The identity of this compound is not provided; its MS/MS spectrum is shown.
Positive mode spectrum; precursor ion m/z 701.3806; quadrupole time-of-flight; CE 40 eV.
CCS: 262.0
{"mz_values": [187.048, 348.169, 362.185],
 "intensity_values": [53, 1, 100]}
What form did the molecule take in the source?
[2M+Na]+
Formula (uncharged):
C20H25N3O2
Structure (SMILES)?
Cc1ccn(C)c(=O)c1NC(=O)N1CCc2c(cccc2C(C)C)C1
